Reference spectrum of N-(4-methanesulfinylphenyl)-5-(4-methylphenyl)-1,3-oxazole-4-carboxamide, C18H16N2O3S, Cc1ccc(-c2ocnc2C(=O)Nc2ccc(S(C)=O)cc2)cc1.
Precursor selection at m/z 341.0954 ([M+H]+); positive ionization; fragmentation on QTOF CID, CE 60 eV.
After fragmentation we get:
# s above 30% of base peak
91.0554, 103.0553, 119.0500, 130.0660
# m 5-30%
77.0397, 158.0610, 186.0561
# w below 5%
124.0219
CCS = 189.7
